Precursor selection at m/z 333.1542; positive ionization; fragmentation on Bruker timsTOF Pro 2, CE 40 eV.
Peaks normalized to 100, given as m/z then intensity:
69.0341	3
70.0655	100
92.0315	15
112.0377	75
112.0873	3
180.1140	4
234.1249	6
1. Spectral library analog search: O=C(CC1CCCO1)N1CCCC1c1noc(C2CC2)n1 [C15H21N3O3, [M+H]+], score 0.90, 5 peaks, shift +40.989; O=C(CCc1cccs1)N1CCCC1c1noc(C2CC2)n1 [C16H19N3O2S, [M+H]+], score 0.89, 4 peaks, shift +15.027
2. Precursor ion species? [M+H]+
3. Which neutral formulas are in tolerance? C15H23F2N2O2P (+1.2 ppm), C14H19F3N4O2 (+2.7 ppm), C12H16N10O2 (+3.5 ppm), C15H28Cl2F2O (-4.8 ppm), C10H26FN4O3PS (+6.6 ppm); 49 CHNOPSFCl formulas within 10 ppm
4. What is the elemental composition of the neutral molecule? C14H19F3N4O2
5. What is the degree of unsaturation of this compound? 6
6. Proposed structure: C1(c2nc(C3CCCN3C(=O)CCNCC(F)(F)F)no2)CC1
